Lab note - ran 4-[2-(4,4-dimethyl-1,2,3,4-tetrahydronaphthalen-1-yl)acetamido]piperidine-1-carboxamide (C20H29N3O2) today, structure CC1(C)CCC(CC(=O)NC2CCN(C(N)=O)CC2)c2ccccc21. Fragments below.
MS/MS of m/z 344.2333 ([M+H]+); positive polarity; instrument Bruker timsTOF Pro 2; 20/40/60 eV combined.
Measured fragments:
> 30 % | 127.087 [C6H11N2O+]
5–30 % | 117.070 [C9H9+],159.118 [C12H15+],84.081 [C5H10N+],344.234 [C20H30N3O2+],327.207 [C20H27N2O2+],144.114 [C6H14N3O+]
≤ 5 % | 131.050 [C9H7O+],99.056 [C4H7N2O+],201.128 [C14H17O+],91.055 [C7H7+]
